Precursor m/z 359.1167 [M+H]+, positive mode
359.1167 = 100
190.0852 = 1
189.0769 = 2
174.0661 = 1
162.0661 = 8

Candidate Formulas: C17H18N4O3S (-1.5 ppm), C17H24ClO4P (-1.8 ppm), C10H18N10OS2 (-3.4 ppm); 50 CHNOPSFCl formulas within 5 ppm
Formula: C17H18N4O3S
Smiles: O=c1c2c(nc3cc[nH]n13)CCN(S(=O)(=O)c1ccccc1CC)C2
Instrument: Orbitrap ID-X
Collision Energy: NCE 20%
